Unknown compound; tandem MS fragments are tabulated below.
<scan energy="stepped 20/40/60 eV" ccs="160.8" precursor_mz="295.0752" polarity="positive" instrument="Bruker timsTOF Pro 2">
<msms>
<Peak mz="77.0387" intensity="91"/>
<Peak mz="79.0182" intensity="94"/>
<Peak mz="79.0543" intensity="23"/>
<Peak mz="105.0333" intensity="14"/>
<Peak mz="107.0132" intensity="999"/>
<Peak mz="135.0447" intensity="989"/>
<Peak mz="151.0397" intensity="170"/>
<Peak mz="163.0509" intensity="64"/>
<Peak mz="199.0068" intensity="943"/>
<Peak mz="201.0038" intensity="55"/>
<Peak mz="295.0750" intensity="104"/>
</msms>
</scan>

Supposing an [M+H]+ ion, M works out to 295.0752 - 1.0073 = 294.0679 Da.
58 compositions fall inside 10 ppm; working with C13H14N2O4S (+1.7 ppm; RDBE 8).
Fragment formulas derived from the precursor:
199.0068 C8H7O4S+, loss of C5H8N2
135.0447 C8H7O2+, loss of C5H8N2O2S
107.0132 C6H3O2+, loss of C7H12N2O2S
79.0182 C5H3O+, loss of C8H12N2O3S
77.0387 C6H5+, loss of C7H10N2O4S; phenyl
Answer: C13H14N2O4S, Cc1cc(C)n(S(=O)(=O)c2ccc3c(c2)OCCO3)n1
